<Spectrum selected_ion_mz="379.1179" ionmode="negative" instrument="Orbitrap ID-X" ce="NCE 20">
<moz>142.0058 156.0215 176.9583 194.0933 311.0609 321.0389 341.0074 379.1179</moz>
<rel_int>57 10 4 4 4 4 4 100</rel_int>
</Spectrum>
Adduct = [M-H]-
Neutral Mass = 380.1251
Precursor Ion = C17H20ClN4O4-
Fragments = 194.0933 C9H12N3O2-, 156.0215 C7H7ClNO-, 142.0058 C6H5ClNO-
Formula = C17H21ClN4O4
Rdbe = 9
Groups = amide; imide; methoxy; tertiary amine; urea; benzene ring; piperidine
Smiles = c1(NC(=O)CN2CCC3(CC2)NC(=O)N(C)C3=O)cc(Cl)ccc1OC
